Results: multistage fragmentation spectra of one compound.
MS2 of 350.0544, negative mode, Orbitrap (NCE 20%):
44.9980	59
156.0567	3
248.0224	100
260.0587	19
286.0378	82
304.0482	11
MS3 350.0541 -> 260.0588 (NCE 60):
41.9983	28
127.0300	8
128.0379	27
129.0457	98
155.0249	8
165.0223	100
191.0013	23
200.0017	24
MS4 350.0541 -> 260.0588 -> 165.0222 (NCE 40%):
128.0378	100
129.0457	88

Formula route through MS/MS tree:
C15H13ClN3O5- -(C2H2O4)-> C13H11ClN3O- -(C5H5NO)-> C8H6ClN2-
Q: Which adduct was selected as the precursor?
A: [M+HCOO]-
Q: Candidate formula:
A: C14H12ClN3O3
Q: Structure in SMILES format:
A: Cc1c(N2C(=O)C3C(O)CCN3C2=O)ccc(C#N)c1Cl
